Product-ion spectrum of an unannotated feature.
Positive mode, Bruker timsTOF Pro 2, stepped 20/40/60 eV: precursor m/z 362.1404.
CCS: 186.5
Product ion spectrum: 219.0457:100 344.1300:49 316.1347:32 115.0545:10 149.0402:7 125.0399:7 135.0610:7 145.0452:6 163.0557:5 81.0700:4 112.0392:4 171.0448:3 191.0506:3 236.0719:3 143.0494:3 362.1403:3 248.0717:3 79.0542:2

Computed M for [M+H]+: 362.1404 - 1.0073 = 361.1331
Within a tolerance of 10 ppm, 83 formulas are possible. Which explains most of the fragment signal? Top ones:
C19H20FNO5 +1.6 ppm, 99%
C13H24N5O3PS -1.7 ppm, 91%
C17H22F3NO2S +2.2 ppm, 98%
C15H25ClN3O3P +2.5 ppm, 90%
Candidate C19H20FNO5 preferred (+1.6 ppm, RDBE 10); candidates such as C17H22F3NO2S achieve the same coverage only with more heteroatom kinds.
Fragments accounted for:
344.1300 C19H19FNO4+, loss of water (H2O)
316.1347 C18H19FNO3+, loss of formic acid (or H2O + CO) (CH2O2)
219.0457 C12H8FO3+, loss of C7H13NO2
145.0452 C10H6F+, loss of C9H15NO5
125.0399 C7H6FO+, loss of C12H15NO4
Solution: 1-[({5-[(4-fluorophenoxy)methyl]furan-2-yl}formamido)methyl]cyclopentane-1-carboxylic acid (C19H20FNO5), SMILES O=C(NCC1(C(=O)O)CCCC1)c1ccc(COc2ccc(F)cc2)o1.
